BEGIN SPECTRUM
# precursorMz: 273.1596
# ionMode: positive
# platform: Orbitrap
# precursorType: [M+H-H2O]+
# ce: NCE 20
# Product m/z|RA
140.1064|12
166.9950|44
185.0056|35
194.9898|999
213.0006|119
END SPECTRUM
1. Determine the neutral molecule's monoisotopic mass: 290.1630
2. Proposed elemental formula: C16H22N2O3
3. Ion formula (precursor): C16H21N2O2+
